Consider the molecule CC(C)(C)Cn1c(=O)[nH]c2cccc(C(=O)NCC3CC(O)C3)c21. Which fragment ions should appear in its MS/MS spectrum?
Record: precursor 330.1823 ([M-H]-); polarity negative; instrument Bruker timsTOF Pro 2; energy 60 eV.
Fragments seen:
272.105 50 C14H14N3O3-
244.110 124 C13H14N3O2-
228.078 131 C12H10N3O2-
203.119 70 C12H15N2O-
202.063 177 C10H8N3O2-
200.083 146 C11H10N3O-
188.047 536 C9H6N3O2-
187.086 49 C11H11N2O-
186.030 76 C9H4N3O2-
160.053 260 C8H6N3O-
145.041 284 C8H5N2O-
142.040 70 C8H4N3-
133.040 591 C7H5N2O-
132.033 999 C7H4N2O-
117.045 439 C7H5N2-
Ion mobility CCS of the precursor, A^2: 185.1
